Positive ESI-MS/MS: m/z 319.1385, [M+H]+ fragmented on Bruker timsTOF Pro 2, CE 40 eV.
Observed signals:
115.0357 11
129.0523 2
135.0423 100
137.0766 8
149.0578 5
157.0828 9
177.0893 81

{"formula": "C13H17F3N4O2", "smiles": "C12(C(=O)NCc3nnc(N)o3)CCC(C(F)(F)F)(CC1)CC2"}
